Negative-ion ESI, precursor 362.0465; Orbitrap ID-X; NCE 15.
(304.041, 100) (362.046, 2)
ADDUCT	[M-H]-
CANDIDATE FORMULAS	C11H20F2NO4PS2 (-0.5 ppm), C14H11FN5O4P (+1.4 ppm), C14H18ClNO6S (-1.5 ppm), C12H15Cl2F4N3O (+2.6 ppm); 63 CHNOPSFCl formulas within 5 ppm
FORMULA	C14H18ClNO6S
RDBE	6
SMILES	COC1CC(N(C)S(=O)(=O)c2ccc(OCC(=O)O)c(Cl)c2)C1
